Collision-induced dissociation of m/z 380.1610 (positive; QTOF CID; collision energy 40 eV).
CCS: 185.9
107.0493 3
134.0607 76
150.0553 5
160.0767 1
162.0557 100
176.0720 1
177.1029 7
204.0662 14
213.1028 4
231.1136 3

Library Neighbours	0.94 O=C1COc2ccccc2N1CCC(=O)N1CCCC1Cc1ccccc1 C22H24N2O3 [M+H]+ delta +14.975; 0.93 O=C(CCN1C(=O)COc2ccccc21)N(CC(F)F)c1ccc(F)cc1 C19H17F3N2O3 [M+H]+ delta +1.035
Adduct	[M+H]+
Neutral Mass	379.1532
Formula	C21H21N3O4
Smiles	O=C(CCN1C(=O)COc2ccccc21)Nc1cccc(N2CCCC2=O)c1
Name	3-(3-oxo-3,4-dihydro-2H-1,4-benzoxazin-4-yl)-N-[3-(2-oxopyrrolidin-1-yl)phenyl]propanamide
